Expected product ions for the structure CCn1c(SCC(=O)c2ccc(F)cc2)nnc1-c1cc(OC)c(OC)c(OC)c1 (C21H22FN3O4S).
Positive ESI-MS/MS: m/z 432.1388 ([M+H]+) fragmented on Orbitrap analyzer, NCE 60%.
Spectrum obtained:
194.0812:100.0
252.0440:69.8
109.0447:66.9
294.0910:66.1
280.0754:48.0
123.0239:47.3
267.0674:30.4
251.0360:20.6
264.0440:17.9
371.1096:16.0
205.0305:15.7
250.0646:14.8
224.0490:14.0
219.0462:13.6
178.0497:13.2
206.0381:11.9
416.1072:11.7
266.0597:11.3
343.0781:11.0
193.0736:10.7
